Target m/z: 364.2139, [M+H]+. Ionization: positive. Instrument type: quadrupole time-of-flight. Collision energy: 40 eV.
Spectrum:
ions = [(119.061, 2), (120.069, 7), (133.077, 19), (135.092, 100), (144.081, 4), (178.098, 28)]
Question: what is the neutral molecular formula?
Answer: C21H25N5O
Question: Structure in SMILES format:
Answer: Cn1ccnc1C(NC(=O)N1CCCn2c(cc3ccccc32)C1)C1CC1
